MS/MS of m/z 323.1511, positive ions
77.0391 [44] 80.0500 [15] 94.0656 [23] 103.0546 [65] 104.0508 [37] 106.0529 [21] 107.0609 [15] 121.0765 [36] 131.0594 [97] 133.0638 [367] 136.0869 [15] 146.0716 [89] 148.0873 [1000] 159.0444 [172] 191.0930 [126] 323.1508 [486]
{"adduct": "[M+H]+", "neutral_mass": "322.1430", "formula": "C18H18N4O2", "precursor_ion": "C18H19N4O2+", "fragments": "191.0930 C9H11N4O+, 159.0444 C10H7O2+, 148.0873 C8H10N3+, 146.0716 C8H8N3+, 133.0638 C9H9O+, 131.0594 C8H7N2+, 103.0546 C8H7+, 77.0391 C6H5+", "smiles": "Cc1c(C(=O)N2CCCC2c2ccc(N)nn2)oc2ccccc12", "instrument": "Bruker timsTOF Pro 2", "collision_energy": "20/40/60 eV combined", "ccs": "179.7"}
